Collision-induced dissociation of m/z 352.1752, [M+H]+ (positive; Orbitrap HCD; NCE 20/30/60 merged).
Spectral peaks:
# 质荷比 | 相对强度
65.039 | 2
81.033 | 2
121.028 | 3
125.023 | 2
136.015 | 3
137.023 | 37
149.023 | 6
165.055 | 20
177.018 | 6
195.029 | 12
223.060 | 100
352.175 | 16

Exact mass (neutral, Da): 351.1682. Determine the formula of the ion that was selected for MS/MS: C18H26NO6+. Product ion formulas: 223.060 C11H11O5+; 195.029 C9H7O5+; 177.018 C9H5O4+; 165.055 C9H9O3+; 137.023 C7H5O3+. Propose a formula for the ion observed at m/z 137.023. C7H5O3+. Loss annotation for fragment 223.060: C7H15NO. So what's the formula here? C18H25NO6. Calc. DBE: 7. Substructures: carboxylic acid; amide; benzene ring. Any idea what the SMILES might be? CCOc1cc(C(=O)N(C)CC2CCCCO2)ccc1OCC(=O)O.
